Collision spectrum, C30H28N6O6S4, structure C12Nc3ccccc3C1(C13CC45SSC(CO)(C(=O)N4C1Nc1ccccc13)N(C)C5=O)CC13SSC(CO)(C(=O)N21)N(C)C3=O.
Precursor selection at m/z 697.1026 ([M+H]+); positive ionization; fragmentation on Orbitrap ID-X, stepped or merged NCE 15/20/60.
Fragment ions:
tall (above 30% of base peak): 266.0924 [C15H12N3O2+]	283.0953	284.1032	285.1110	286.1189	348.0469 [C15H14N3O3S2+]	350.0625 [C15H16N3O3S2+] | medium (5-30%): 267.1002
